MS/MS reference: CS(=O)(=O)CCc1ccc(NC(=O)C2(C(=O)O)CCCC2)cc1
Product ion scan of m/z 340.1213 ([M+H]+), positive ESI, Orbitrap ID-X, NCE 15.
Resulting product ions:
strong (>30%): 200.074
medium (5-30%): 322.111 340.121 120.081
weak (<5%): 69.070 113.060 242.118 141.055 97.065 304.101
